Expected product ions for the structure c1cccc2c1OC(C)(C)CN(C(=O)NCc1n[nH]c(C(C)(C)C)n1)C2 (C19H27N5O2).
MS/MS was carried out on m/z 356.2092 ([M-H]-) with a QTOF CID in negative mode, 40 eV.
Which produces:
106.0425 13% [C5H4N3-], 153.1145 100% [C7H13N4-], 176.1081 18% [C11H14NO-]
